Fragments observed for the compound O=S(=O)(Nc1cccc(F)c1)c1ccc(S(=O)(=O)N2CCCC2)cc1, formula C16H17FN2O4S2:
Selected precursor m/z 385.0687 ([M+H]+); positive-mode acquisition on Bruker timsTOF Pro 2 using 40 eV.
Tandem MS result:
<mz_values>70.0651 75.0230 111.0484 138.9854 139.9936 147.1039 159.0603 166.0649 185.0637 186.0710 211.0657 250.0335</mz_values>
<intensity_values>100 8 10 8 4 3 4 5 20 19 6 28</intensity_values>
<assignment>"C4H8N+" "C6H3+" "" "" "" "" "" "" "" "" "" "C12H9FNO2S+"</assignment>
